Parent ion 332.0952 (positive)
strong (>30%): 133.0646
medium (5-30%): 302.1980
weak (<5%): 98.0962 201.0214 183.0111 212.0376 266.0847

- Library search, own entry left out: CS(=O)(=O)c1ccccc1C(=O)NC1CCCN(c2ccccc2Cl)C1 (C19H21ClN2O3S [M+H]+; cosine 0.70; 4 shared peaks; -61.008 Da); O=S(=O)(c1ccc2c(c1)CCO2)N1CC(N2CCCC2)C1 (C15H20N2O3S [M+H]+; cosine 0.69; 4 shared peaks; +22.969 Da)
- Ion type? [M+H]+
- Molecular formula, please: C17H17NO4S
- Write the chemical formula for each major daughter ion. 133.0646 C9H9O+
- Functional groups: amide; sulfonamide; benzene ring
- In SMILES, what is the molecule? O=C(CC1OCCc2ccccc21)NS(=O)(=O)c1ccccc1
- Which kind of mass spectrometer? Orbitrap ID-X
- CE: NCE 20%
